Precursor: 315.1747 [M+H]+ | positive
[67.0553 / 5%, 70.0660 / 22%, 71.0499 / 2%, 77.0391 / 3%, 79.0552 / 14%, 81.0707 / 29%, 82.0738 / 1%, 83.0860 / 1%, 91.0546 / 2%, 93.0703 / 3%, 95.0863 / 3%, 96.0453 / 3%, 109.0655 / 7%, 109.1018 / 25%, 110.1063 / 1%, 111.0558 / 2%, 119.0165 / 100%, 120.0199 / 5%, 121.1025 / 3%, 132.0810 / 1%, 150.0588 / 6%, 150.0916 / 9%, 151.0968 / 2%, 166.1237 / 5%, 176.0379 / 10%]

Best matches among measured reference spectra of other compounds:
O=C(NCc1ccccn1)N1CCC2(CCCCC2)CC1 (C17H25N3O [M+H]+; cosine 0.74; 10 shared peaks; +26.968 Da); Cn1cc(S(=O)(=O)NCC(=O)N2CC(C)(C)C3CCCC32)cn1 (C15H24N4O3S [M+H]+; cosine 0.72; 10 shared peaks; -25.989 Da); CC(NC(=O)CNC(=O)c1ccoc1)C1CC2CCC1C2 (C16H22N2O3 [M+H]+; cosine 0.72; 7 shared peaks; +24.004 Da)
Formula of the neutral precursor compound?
C15H26N2O3S
Key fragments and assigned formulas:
176.0379 C6H10NO3S+; 150.0916 C9H12NO+; 119.0165 C4H7O2S+; 109.1018 C8H13+; 109.0655 C7H9O+; 81.0707 C6H9+; 79.0552 C6H7+; 70.0660 C4H8N+
Q: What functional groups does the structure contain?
sulfone; urea
Connectivity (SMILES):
CN(C(=O)NCC(C)(C)C1=CCCC1)C1CCS(=O)(=O)C1
Instrument:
Bruker timsTOF Pro 2
CE:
60 eV
CCS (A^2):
172.4
